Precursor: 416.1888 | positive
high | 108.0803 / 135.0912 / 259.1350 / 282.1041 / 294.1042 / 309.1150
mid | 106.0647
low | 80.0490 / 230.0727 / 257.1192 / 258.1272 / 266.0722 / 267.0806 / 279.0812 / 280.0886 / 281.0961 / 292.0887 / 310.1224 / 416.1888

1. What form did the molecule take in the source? [M+H]+
2. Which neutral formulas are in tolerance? C26H26ClN3 (0.0 ppm), C17H30N5O3PS (+2.0 ppm), C18H29F4NO3S (+2.6 ppm); 54 CHNOPSFCl formulas within 5 ppm
3. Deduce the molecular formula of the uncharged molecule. C26H26ClN3
4. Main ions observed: 309.1150 C19H18ClN2+; 294.1042 C19H17ClN+; 282.1041 C18H17ClN+; 259.1350 C19H17N+; 258.1272 C19H16N+; 135.0912 C8H11N2+; 108.0803 C7H10N+; 106.0647 C7H8N+
5. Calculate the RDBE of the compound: 15
6. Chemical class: Benzocycloheptapyridines
7. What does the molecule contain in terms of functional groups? tertiary amine, benzene ring, pyridine, aryl chloride
8. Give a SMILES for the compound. Cc1cncc(CN2CCC(=C3c4ccc(Cl)cc4CCc4cccnc43)CC2)c1
9. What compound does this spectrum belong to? Rupatadine
10. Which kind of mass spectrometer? Orbitrap ID-X
11. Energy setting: 30% (normalized)
